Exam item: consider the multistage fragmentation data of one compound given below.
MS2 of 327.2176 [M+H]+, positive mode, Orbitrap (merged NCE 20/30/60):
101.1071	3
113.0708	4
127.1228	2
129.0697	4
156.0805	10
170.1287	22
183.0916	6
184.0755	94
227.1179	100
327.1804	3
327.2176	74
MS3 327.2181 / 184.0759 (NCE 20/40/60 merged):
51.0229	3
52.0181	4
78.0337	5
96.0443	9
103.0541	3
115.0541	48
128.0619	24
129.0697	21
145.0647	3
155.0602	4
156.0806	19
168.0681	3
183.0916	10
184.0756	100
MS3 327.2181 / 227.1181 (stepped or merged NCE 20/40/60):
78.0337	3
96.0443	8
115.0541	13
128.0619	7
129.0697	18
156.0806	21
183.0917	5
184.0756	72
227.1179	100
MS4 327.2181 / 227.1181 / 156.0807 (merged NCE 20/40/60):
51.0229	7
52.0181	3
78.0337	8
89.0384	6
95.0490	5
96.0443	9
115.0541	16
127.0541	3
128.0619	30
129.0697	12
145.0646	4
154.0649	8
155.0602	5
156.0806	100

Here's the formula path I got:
C19H27N4O+, minus C7H17N3 gives C12H10NO+
C19H27N4O+, minus C5H12N2 gives C14H15N2O+, minus C3H5NO gives C11H10N+
{"formula": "C19H26N4O", "smiles": "CN1CCN(CCNC(=O)c2cc(-c3ccccc3)cn2C)CC1", "name": "1-METHYL-N-[2-(4-METHYLPIPERAZIN-1-YL)ETHYL]-4-PHENYL-1H-PYRROLE-2-CARBOXAMIDE"}
